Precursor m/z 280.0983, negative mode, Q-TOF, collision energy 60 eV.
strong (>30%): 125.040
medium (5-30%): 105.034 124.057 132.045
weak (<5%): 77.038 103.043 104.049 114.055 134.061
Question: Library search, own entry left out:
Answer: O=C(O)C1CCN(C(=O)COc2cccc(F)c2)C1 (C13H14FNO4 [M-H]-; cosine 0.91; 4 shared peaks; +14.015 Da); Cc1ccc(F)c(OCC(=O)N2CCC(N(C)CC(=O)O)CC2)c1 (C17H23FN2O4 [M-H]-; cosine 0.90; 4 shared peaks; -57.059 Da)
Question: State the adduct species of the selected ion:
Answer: [M-H]-
Question: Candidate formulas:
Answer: C14H16FNO4 (-2.7 ppm), C7H16FN7O2S (-5.1 ppm), C10H12FN7O2 (+6.9 ppm), C11H20ClNO5 (+9.2 ppm); 28 CHNOPSFCl formulas within 10 ppm
Question: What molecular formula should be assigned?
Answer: C14H16FNO4
Question: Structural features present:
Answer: carboxylic acid, amide, benzene ring, aryl fluoride
Question: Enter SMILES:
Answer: Cc1ccc(F)c(OCC(=O)NC2CC(C(=O)O)C2)c1
